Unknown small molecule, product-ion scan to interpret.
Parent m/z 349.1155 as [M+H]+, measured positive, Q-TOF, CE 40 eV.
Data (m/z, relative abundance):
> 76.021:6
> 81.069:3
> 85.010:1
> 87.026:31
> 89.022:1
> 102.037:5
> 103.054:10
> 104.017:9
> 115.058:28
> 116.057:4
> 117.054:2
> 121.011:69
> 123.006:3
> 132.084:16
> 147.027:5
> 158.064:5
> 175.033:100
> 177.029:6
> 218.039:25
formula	C16H20N4OS2
name	2,3-dimethyl-N-[(5-phenyl-1,3,4-thiadiazol-2-yl)methyl]thiomorpholine-4-carboxamide
smiles	CC1SCCN(C(=O)NCc2nnc(-c3ccccc3)s2)C1C
